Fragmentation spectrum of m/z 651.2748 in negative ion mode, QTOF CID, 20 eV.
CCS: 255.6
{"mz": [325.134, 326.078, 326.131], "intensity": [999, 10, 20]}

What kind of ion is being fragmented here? [2M-H]-
What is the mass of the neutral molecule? 326.1413
What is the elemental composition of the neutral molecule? C14H22N4O3S
Elemental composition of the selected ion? C28H43N8O6S2-
